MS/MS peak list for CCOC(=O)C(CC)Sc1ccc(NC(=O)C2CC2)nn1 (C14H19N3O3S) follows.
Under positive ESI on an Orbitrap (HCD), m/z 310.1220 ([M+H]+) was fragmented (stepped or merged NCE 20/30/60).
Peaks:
41.0386:3[C3H5+] 69.0333:25[C4H5O+] 73.0104:5[C3H5S+] 96.0554:3[C4H6N3+] 127.0197:18[C4H5N3S+] 128.0275:12[C4H6N3S+] 151.0324:3[C7H7N2S+] 168.0590:100[C7H10N3S+] 169.0431:2[C7H9N2OS+] 196.0540:31[C8H10N3OS+] 236.0854:70[C11H14N3OS+] 242.0960:29[C10H16N3O2S+] 264.0804:84[C12H14N3O2S+] 310.1221:69[C14H20N3O3S+]
